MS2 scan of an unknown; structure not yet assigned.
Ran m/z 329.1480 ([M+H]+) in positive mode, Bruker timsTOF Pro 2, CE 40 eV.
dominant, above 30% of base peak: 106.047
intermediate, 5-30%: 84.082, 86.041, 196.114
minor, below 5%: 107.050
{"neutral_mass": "328.1399", "precursor_ion": "C16H20F3N2O2+", "fragments": "106.047 C4H6F2N+, 86.041 C4H5FN+, 84.082 C5H10N+", "diagnostic_ions": "84.082 = tetrahydropyridinium (piperidine type)", "formula": "C16H19F3N2O2", "rdbe": "7", "groups": "amide, secondary amine, benzene ring, piperidine, pyrrolidine, aryl fluoride", "smiles": "O=C(C1CC(F)(F)CN1)N1CCC(Oc2cccc(F)c2)CC1"}
